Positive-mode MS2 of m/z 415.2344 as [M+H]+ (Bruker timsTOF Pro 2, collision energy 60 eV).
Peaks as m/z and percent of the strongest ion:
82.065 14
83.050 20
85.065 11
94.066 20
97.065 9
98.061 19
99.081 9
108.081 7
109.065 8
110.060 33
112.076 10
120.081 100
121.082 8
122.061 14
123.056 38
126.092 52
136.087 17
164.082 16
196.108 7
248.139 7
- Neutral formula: C22H30N4O4
- Output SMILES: COC1(c2nc(C3CCOCC3)no2)CCN(CC(=O)N(C)c2ccccc2)CC1
